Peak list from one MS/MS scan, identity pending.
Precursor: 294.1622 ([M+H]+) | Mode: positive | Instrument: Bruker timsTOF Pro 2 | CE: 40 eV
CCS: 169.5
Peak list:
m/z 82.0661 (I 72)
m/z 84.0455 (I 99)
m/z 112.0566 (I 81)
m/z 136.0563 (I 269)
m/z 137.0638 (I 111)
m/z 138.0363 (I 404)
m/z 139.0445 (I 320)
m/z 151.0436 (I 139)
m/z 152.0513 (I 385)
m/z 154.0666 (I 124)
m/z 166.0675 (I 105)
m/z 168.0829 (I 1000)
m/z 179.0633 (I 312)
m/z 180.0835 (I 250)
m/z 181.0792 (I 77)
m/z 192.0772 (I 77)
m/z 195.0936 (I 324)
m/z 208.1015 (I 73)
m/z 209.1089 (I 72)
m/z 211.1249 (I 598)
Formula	C15H20FN3O2
Name	1-[4-(4-fluoro-2-methoxyphenyl)piperazine-1-carbonyl]cyclopropan-1-amine
Smiles	COc1cc(F)ccc1N1CCN(C(=O)C2(N)CC2)CC1
